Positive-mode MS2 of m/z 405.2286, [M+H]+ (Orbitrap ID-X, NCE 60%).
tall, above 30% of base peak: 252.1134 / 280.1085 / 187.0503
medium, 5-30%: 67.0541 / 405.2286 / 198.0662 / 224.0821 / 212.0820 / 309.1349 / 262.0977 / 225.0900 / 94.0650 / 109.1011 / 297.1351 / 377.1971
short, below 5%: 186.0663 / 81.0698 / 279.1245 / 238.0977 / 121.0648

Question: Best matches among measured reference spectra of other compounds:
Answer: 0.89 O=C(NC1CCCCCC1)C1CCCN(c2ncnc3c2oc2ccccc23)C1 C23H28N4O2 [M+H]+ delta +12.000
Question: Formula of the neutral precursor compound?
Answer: C24H28N4O2
Question: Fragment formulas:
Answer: 309.1349 C17H17N4O2+, 280.1085 C16H14N3O2+, 262.0977 C16H12N3O+, 252.1134 C15H14N3O+, 224.0821 C13H10N3O+, 212.0820 C12H10N3O+, 198.0662 C11H8N3O+, 67.0541 C5H7+
Question: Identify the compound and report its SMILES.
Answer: O=C(NCCC1=CCCCC1)C1CCCN(c2ncnc3c2oc2ccccc23)C1
